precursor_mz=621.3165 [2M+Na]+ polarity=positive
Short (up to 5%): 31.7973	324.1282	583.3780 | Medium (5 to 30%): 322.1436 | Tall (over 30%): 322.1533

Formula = C17H21N3O2
Precursor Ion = C34H42N6NaO4+
Instrument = Bruker timsTOF Pro 2
Collision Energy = 20 eV
Ccs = 268.0
